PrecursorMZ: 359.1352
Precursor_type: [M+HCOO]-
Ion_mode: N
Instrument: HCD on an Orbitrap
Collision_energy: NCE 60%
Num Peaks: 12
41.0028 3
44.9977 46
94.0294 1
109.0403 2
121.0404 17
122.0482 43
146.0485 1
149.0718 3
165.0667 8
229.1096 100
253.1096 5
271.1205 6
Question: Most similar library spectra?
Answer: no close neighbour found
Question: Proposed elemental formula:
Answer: C16H18N4O3
Question: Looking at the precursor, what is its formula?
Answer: C17H19N4O5-
Question: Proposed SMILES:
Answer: CC(=O)Nc1ccc(Oc2ccc(NC(C)=O)c(N)c2)cc1N
Question: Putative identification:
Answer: N-{4-[4-(acetylamino)-3-aminophenoxy]-2-aminophenyl}acetamide
